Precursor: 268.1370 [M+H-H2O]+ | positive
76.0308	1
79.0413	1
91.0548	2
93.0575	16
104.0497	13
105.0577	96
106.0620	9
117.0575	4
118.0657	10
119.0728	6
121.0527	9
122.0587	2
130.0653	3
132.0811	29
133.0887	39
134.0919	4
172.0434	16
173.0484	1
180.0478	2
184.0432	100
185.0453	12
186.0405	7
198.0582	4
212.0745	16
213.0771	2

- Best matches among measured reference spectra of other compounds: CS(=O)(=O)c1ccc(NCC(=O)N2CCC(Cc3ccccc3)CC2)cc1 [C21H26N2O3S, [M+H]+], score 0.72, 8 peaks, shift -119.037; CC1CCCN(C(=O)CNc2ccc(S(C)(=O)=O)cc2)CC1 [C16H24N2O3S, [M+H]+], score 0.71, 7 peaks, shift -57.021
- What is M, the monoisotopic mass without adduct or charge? 285.1399
- Which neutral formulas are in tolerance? C14H23NO3S (+1.5 ppm), C8H24N5O2PS (+5.1 ppm), C11H22ClF2N3O (-5.8 ppm), C12H20FN5S (-7.2 ppm), C10H23NO8 (-7.3 ppm); 19 CHNOPSFCl formulas within 10 ppm
- Which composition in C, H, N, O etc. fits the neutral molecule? C14H23NO3S
- Putative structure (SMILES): CCC(C)C(C)(O)CNc1ccc(S(C)(=O)=O)cc1
- What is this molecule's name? 1-[(4-methanesulfonylphenyl)amino]-2,3-dimethylpentan-2-ol
- Instrument: Bruker timsTOF Pro 2
- Energy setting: 40 eV
- CCS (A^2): 171.7
